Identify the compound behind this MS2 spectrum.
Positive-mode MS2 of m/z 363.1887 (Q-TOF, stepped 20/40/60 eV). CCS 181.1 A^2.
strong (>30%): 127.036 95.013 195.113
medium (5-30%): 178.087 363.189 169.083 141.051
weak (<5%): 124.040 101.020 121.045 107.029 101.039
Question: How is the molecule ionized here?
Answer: [M+H]+
Question: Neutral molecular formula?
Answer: C20H24F2N2O2
Question: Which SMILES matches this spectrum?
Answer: CC(C)C(NC1CCN(C(=O)c2ccco2)CC1)c1cc(F)ccc1F
Question: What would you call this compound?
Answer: N-[1-(2,5-difluorophenyl)-2-methylpropyl]-1-(furan-2-carbonyl)piperidin-4-amine
